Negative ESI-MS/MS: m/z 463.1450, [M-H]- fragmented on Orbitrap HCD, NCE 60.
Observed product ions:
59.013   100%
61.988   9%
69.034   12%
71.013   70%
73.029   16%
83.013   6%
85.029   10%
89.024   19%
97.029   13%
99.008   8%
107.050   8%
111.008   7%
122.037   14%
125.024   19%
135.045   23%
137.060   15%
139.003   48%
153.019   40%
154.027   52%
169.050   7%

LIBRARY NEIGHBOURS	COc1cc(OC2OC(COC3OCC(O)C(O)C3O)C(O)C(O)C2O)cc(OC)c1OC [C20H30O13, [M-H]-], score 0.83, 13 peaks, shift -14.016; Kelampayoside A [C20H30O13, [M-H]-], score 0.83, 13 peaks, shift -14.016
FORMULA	C19H28O13
FRAGMENTS	154.027 C7H6O4-; 153.019 C7H5O4-; 139.003 C6H3O4-; 71.013 C3H3O2-; 59.013 C2H3O2-
DIAGNOSTIC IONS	59.013 = acetate or sugar cross-ring ion
CLASS	Organic oxygen compounds > Organooxygen compounds > Carbohydrates and carbohydrate conjugates
SMILES	O(CC1OC(Oc2cc(OC)c(O)c(OC)c2)C(O)C(O)C1O)C1OCC(O)(CO)C1O
